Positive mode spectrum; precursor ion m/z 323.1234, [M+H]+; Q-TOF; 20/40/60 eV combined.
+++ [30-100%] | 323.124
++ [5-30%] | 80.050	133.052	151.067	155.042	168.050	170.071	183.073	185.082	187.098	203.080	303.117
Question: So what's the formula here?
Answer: C14H13F3N6
Question: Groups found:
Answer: aniline nitrogen, nitrile, piperidine, imidazole, trifluoromethyl
Question: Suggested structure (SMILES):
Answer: N#Cc1nccnc1N1CCC(c2nc(C(F)(F)F)c[nH]2)CC1
Question: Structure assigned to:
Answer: 3-{4-[4-(trifluoromethyl)-1H-imidazol-2-yl]piperidin-1-yl}pyrazine-2-carbonitrile
